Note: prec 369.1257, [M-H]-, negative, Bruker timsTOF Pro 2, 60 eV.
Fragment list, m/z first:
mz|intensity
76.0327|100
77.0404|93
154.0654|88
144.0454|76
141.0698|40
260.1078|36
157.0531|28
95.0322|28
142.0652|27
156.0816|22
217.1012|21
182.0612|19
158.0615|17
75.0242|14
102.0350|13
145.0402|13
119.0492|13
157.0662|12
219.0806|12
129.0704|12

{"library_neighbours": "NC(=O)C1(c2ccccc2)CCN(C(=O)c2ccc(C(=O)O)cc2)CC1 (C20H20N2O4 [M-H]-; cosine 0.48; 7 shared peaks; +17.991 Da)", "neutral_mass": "370.1329", "formula": "C20H19FN2O4", "smiles": "c1ccccc1C1(C(N)=O)CCN(C(=O)c2ccc(C(=O)O)cc2F)CC1"}
